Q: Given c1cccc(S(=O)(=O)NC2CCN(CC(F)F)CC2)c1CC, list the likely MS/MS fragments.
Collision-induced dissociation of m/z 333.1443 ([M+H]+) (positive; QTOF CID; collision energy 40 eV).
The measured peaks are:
[92.031] 8.8
[94.047] 10.2
[105.070] 2.8
[120.063] 26.4
[146.078] 2.3
[148.094] 100.0
Ion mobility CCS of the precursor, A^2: 171.2
